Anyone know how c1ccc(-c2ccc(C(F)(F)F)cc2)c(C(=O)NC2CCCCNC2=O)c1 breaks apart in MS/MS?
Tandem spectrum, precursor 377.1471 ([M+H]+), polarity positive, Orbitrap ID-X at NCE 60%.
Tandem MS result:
5–30 % at m/z 84.0808 [C5H10N+]; 152.0621 [C12H8+]; 221.0575 [C13H8F3+].
> 30 % at m/z 201.0511 [C13H7F2+]; 249.0524 [C14H8F3O+].
